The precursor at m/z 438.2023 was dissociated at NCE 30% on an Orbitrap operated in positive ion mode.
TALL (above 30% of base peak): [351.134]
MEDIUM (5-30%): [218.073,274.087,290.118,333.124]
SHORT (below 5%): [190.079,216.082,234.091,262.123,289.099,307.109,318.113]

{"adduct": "[M+H]+", "precursor_ion": "C24H28N3O5+", "neutral_losses": "C4H9NO (morpholine) to 351.134", "formula": "C24H27N3O5", "class": "Benzenoids > Benzene and substituted derivatives > Benzoic acids and derivatives", "smiles": "CC(O)C(NC(=O)c1ccc(C#Cc2ccc(CN3CCOCC3)cc2)cc1)C(=O)NO"}
